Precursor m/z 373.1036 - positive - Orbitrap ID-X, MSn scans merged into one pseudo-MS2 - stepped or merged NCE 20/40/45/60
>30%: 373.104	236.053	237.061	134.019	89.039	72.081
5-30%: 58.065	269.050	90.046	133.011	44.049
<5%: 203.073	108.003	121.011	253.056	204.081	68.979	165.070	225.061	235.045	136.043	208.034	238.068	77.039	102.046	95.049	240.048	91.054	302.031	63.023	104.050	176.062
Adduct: [M+H]+
Formula: C19H20N2O2S2
Groups: sulfonamide, benzene ring, thiazole
Smiles: CCN(CC)S(=O)(=O)c1cccc(-c2csc(-c3ccccc3)n2)c1
